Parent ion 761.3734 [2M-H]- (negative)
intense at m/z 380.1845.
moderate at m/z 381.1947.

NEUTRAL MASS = 381.1913
FORMULA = C19H23N7O2
PRECURSOR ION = C38H45N14O4-
FRAGMENTS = 380.1845 C19H22N7O2-
RDBE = 12
SMILES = COc1ccccc1C1(CNC(=O)c2nc(C)n(-c3nnc[nH]3)n2)CCCC1
INSTRUMENT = Bruker timsTOF Pro 2
COLLISION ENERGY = 40 eV
CCS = 266.1
